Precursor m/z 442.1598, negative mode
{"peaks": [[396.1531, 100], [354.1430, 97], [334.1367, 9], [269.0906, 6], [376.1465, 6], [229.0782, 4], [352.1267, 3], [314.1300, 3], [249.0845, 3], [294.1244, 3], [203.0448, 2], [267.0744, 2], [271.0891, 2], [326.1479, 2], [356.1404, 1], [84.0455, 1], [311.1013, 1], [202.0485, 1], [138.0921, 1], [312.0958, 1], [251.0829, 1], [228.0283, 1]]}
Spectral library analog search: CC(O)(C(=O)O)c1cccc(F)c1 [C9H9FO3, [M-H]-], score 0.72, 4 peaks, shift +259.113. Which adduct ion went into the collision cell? [M+HCOO]-. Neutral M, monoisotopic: 397.1613. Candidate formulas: C19H22F3N3O3 (+0.7 ppm), C13H28Cl2F3N5O (-1.8 ppm), C23H25FNO2P (+2.3 ppm), C10H27F3N7O2PS (-5.2 ppm), C9H26ClF2N9O2S (+7.4 ppm); 107 CHNOPSFCl formulas within 10 ppm. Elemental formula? C19H22F3N3O3. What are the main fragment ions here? 396.1531 C19H21F3N3O3-, 376.1465 C19H20F2N3O3-, 354.1430 C17H19F3N3O2-, 334.1367 C17H18F2N3O2-, 269.0906 C13H12F3N2O-. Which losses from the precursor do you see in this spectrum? CH2O2 (formic acid from the adduct) to 396.1531. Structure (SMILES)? C1CC(NC(=O)C2CC2)CCN1C(=O)c1cc(NC(C)=O)cc(C(F)(F)F)c1. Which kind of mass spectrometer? Bruker timsTOF Pro 2. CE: 40 eV. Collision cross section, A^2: 203.7.
